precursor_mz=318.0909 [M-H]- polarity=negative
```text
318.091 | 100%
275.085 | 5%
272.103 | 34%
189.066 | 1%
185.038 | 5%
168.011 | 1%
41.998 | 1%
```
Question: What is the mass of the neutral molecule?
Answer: 319.0991
Question: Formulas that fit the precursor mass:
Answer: C9H20Cl2FN5O2 (+1.2 ppm), C15H17N3O3S (-2.8 ppm), C7H19ClFN7O2S (-3.7 ppm); 30 CHNOPSFCl formulas within 5 ppm
Question: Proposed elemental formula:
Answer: C15H17N3O3S
Question: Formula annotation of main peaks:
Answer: 275.085 C14H15N2O2S-, 272.103 C14H14N3O3-, 185.038 C7H9N2O2S-
Question: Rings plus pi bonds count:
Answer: 9
Question: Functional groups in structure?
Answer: amide; imide; urea; thioether; benzene ring
Question: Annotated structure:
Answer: O=C(CN1C(=O)NC2(CCSC2)C1=O)NCc1ccccc1
Question: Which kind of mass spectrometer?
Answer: Orbitrap ID-X
Question: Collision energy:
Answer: NCE 20%
